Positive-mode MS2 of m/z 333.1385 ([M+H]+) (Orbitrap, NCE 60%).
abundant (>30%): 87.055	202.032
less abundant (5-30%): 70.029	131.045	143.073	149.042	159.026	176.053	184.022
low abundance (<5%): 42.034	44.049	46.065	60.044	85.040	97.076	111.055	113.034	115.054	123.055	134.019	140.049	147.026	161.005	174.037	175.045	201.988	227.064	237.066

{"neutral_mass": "332.1307", "precursor_ion": "C16H21N4O2S+", "fragments": "202.032 C11H8NOS+; 184.022 C11H6NS+; 176.053 C10H10NS+; 159.026 C10H7S+; 149.042 C9H9S+; 147.026 C9H7S+; 87.055 C3H7N2O+; 70.029 C3H4NO+", "formula": "C16H20N4O2S", "rdbe": "9", "groups": "tertiary amine; urea; benzene ring; thiophene", "smiles": "CN(C)C(CNC(=O)N1CCNC1=O)c1csc2ccccc12"}
